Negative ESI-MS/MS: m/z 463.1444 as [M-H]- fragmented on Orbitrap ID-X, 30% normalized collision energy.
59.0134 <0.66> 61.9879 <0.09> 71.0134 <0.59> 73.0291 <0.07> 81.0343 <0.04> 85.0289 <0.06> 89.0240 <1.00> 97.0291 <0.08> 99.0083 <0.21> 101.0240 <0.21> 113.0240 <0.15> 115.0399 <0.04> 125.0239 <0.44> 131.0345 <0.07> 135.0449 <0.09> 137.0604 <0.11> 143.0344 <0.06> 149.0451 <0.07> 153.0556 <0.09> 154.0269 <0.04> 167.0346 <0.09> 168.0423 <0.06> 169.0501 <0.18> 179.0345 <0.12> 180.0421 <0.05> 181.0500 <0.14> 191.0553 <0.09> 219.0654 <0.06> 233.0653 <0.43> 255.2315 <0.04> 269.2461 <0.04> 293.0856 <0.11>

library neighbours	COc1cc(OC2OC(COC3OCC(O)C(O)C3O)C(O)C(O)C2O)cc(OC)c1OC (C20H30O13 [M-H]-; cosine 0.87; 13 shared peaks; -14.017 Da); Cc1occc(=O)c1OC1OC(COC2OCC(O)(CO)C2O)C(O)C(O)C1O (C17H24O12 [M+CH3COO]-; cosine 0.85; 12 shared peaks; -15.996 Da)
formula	C19H28O13
fragments	233.0653 C9H13O7-; 169.0501 C8H9O4-; 125.0239 C6H5O3-; 101.0240 C4H5O3-; 99.0083 C4H3O3-; 89.0240 C3H5O3-; 71.0134 C3H3O2-; 59.0134 C2H3O2-
smiles	COc1cc(OC2OC(COC3OCC(O)(CO)C3O)C(O)C(O)C2O)cc(OC)c1O
